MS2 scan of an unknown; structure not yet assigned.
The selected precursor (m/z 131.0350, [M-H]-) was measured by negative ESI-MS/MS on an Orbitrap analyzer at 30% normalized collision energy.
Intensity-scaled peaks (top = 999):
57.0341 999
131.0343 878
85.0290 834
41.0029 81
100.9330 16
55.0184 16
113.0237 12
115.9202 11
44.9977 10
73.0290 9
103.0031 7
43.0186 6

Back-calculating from [M-H]-, 131.0350 + 1.0073 yields a neutral mass of 132.0423 Da.
We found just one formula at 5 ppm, C5H8O4, with +0.1 ppm error and RDBE 2.
Fragment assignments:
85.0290 C4H5O2-, loss of formic acid (or H2O + CO) (CH2O2)
57.0341 C3H5O-, loss of C2H2O3
41.0029 C2HO-, loss of C3H6O3
Matched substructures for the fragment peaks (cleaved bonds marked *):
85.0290 *C1(O)CCOC1
57.0341 *CCOC*
In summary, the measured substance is O=C(O)C1(O)CCOC1, of composition C5H8O4.
